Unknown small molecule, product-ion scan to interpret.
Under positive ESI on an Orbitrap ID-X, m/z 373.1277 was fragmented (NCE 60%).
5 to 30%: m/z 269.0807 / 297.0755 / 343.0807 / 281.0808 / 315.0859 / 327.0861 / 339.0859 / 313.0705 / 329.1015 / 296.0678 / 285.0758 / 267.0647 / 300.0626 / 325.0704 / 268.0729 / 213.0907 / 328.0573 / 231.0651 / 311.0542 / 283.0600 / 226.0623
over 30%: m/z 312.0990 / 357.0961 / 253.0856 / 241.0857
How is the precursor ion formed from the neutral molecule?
[M+H]+
Neutral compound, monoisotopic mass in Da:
372.1209
Q: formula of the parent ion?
C20H21O7+
Major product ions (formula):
357.0961 C19H17O7+; 343.0807 C18H15O7+; 312.0990 C18H16O5+; 297.0755 C17H13O5+; 281.0808 C17H13O4+
Ion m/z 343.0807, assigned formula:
C18H15O7+
Precursor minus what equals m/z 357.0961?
CH4
Assigned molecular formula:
C20H20O7
Q: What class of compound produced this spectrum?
Phenylpropanoids and polyketides > Flavonoids
Resolved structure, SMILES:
COc1cc(OC)c2c(=O)c(OC)c(-c3ccc(OC)c(OC)c3)oc2c1
Give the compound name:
Quercetin pentamethyl ether
